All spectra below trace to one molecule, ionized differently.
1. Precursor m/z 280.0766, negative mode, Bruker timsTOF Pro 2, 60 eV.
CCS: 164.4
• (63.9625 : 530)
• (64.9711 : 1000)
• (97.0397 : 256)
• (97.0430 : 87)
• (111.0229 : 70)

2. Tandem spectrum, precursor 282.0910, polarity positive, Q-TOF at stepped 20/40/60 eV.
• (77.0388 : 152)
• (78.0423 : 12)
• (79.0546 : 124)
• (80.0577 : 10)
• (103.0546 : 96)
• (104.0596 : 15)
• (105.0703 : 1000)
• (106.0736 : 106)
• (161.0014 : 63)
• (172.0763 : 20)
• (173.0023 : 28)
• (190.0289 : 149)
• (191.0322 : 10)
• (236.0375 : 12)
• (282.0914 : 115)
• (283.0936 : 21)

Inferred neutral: 281.0839 from 280.0766 as [M-H]-; 281.0837 from 282.0910 as [M+H]+
Give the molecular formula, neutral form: C12H15N3O3S
Exercise: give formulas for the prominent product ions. from the [M+H]+ precursor, 190.0289 C5H8N3O3S+; 105.0703 C8H9+; 103.0546 C8H7+; 79.0546 C6H7+; 77.0388 C6H5+
Inferred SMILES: Cc1ccc(CNS(=O)(=O)c2c(N)noc2C)cc1
